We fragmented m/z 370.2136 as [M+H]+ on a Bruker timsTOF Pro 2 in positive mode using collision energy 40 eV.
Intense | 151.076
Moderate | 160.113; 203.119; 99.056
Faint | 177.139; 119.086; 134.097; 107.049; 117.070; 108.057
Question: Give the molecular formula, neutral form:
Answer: C21H27N3O3
Question: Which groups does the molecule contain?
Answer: methoxy, tertiary amine, urea, benzene ring
Question: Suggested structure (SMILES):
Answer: COc1ccc(CNC(=O)NCCN2CCc3ccccc3C2)cc1OC
